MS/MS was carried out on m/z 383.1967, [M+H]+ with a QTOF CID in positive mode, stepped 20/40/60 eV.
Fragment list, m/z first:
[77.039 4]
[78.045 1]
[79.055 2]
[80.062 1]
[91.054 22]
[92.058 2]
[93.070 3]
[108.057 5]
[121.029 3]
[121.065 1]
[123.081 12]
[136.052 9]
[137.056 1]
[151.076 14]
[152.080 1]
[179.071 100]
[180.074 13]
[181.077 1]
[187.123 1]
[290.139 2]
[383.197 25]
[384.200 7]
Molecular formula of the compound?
C22H26N2O4
Proposed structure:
COc1cc(C(=O)N2CCC(C(=O)Nc3ccccc3)CC2)cc(OC)c1C
What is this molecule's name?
1-(3,5-dimethoxy-4-methylbenzoyl)-N-phenylpiperidine-4-carboxamide
